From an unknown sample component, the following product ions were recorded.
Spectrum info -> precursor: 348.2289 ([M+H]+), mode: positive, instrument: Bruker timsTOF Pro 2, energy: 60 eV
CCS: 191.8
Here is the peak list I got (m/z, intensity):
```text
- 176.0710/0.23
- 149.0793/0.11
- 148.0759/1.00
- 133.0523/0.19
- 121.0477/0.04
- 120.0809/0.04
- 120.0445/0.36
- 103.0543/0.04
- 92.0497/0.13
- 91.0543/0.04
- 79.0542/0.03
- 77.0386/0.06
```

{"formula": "C19H29N3O3", "smiles": "C1CN(CC(C)(C)O)CC(C)N1C(=O)c1ccc2c(c1)N(C)CCO2"}
